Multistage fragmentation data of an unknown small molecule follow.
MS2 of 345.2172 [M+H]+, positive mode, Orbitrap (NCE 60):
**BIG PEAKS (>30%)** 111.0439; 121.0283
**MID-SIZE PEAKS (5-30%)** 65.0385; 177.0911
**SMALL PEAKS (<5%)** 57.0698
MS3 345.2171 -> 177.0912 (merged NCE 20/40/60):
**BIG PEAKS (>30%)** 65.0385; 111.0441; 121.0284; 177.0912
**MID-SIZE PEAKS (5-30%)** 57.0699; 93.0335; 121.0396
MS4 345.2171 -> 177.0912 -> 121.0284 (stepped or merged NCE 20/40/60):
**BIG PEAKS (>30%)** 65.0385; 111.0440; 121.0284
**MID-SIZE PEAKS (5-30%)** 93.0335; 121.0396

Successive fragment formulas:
C20H29N2O3+ -(C9H16N2O)-> C11H13O2+ -(C4H8)-> C7H5O2+
1. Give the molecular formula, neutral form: C20H28N2O3
2. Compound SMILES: CC(C)COc1cccc(C(=O)N2CCCCC2C2CNC(=O)C2)c1
